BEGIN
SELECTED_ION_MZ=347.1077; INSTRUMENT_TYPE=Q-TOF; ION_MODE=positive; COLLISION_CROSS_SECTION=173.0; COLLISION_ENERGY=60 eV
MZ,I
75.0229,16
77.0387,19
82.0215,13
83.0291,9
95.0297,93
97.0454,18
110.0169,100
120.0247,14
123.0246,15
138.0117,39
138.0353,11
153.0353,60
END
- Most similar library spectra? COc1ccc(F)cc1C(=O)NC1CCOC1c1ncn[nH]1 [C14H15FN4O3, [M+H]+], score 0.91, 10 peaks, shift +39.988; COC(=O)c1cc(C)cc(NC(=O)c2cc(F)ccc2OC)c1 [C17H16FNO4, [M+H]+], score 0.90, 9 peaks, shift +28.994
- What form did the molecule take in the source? [M+H]+
- Formula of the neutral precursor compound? C14H19FN2O5S
- Top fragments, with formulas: 153.0353 C8H6FO2+; 138.0117 C7H3FO2+; 110.0169 C6H3FO+; 95.0297 C6H4F+; 77.0387 C6H5+
- Best-matching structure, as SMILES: COC(=O)c1ccc(F)cc1S(=O)(=O)N(C)CC(=O)NC(C)C
- Name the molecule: methyl 4-fluoro-2-[methyl({[(propan-2-yl)carbamoyl]methyl})sulfamoyl]benzoate
